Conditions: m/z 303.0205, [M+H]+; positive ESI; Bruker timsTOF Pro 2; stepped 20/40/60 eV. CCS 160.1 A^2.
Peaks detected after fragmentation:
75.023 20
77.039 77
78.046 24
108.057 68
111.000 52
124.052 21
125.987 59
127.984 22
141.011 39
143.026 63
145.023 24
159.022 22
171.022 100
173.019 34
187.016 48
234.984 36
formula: C11H11ClN2O4S
groups: methoxy; benzene ring; pyrazole; aryl chloride
smiles: COc1cc(S(=O)(=O)n2cccn2)c(OC)cc1Cl
name: 1-(4-chloro-2,5-dimethoxybenzenesulfonyl)-1H-pyrazole
